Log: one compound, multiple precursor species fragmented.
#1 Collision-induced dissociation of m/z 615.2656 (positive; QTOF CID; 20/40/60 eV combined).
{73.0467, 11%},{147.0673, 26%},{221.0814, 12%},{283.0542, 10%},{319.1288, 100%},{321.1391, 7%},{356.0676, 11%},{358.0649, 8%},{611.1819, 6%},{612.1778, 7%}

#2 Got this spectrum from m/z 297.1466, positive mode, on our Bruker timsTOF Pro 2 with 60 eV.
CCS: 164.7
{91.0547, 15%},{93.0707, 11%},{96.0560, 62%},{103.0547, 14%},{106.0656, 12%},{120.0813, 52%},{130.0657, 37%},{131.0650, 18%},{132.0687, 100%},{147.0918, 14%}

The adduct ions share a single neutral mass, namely 296.1382 from 615.2656 as [2M+Na]+, 296.1393 from 297.1466 as [M+H]+.
formula: C15H16N6O
fragments: from the [2M+Na]+ precursor, 319.1288 C15H16N6NaO+
smiles: N(C(=O)CCc1nnc[nH]1)c1ccnn1-c1ccccc1C
